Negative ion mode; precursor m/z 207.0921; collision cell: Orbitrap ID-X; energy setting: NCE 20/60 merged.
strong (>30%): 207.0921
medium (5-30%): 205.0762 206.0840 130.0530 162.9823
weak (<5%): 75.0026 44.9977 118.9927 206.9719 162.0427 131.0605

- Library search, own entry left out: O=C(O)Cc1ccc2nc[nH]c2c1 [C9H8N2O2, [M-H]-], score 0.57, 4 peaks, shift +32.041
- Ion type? [M-H]-
- Formula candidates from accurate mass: C6H16N4O2S (-0.1 ppm), C14H12N2 (-3.2 ppm)
- MolecularFormula: C14H12N2
- Natural-product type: Alkaloids; Anthranilic acid alkaloids
- Compound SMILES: c1ccc(Cc2nc3ccccc3[nH]2)cc1
- Name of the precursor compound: Bendazol
- Which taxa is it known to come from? Illicium verum
